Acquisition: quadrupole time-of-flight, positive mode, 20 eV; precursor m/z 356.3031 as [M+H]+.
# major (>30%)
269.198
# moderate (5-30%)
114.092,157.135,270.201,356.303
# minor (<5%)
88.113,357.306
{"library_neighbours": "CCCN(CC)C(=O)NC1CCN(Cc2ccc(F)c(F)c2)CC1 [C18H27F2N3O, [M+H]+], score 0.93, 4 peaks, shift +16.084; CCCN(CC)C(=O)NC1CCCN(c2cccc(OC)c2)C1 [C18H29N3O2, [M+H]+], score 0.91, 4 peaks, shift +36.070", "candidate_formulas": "C18H37N5O2 (+3.1 ppm), C13H35F2N9 (-7.1 ppm), C23H37N3 (-8.2 ppm), C16H36F3N5 (+10.0 ppm)", "formula": "C18H37N5O2", "fragments": "269.198 C13H25N4O2+; 157.135 C8H17N2O+; 114.092 C6H12NO+; 88.113 C5H14N+", "smiles": "CCN(C(=O)NCCN1CCN(C(=O)N(CC)C(C)C)CC1)C(C)C"}
